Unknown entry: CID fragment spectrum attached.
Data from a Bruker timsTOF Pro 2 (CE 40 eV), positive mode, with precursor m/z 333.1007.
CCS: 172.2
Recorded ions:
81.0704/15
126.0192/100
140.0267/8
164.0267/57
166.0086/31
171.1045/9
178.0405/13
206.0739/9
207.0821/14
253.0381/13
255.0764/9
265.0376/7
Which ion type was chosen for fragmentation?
[M+H]+
Neutral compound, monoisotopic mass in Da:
332.0928
Deduce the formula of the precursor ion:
C17H18ClN2O3+
Formula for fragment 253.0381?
C11H10ClN2O3+
What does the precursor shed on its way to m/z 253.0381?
C6H8
Determine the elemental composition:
C17H17ClN2O3
Compute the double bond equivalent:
10
Proposed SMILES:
COc1cc(C(=O)N2CC3(CCCC3)c3cccc(Cl)c32)on1
Assigned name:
7'-chloro-1'-(3-methoxy-1,2-oxazole-5-carbonyl)-1',2'-dihydrospiro[cyclopentane-1,3'-indole]
